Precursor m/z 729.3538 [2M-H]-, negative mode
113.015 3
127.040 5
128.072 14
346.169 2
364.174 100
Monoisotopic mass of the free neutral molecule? 365.1803
What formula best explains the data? C20H25F2NO3
Major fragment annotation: 128.072 C6H10NO2-
Compound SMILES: C(=O)(O)CC1(CN2C3CCC2CC(O)(Cc2ccc(F)cc2F)C3)CC1
Instrument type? Bruker timsTOF Pro 2
Energy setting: 60 eV
CCS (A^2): 263.7
